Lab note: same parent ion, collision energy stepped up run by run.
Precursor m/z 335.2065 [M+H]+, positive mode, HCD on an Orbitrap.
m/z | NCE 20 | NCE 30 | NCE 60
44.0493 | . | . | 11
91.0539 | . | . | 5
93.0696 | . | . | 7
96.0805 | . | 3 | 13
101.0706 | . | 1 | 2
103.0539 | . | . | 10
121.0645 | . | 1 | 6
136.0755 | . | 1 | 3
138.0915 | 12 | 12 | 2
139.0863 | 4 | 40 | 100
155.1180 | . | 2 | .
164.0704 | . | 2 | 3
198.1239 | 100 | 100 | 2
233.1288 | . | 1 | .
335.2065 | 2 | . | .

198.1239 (C9H16N3O2+) dominates at low energy and 139.0863 (C7H11N2O+) at high energy.
Fragments: 198.1239 C9H16N3O2+, 139.0863 C7H11N2O+, 138.0915 C8H12NO+, 103.0539 C8H7+, 96.0805 C6H10N+, 44.0493 C2H6N+
Formula: C17H26N4O3
Smiles: CNC(=O)CN1CCC(NC(=O)N2CCC(c3ccco3)C2)CC1
